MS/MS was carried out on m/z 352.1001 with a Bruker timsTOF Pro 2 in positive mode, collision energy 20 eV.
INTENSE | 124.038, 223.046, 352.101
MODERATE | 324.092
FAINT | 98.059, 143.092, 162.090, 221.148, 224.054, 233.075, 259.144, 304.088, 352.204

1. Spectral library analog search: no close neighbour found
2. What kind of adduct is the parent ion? [M+Na]+
3. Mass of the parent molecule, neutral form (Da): 329.1100
4. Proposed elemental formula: C13H14F3N5O2
5. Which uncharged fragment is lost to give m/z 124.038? C9H7F3N4
6. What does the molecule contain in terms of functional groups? alcohol, urea, benzene ring, trifluoromethyl
7. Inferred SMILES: CC(CO)NC(=O)Nc1cn(-c2ccccc2C(F)(F)F)nn1
8. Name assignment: 3-(1-hydroxypropan-2-yl)-1-{1-[2-(trifluoromethyl)phenyl]-1H-1,2,3-triazol-4-yl}urea
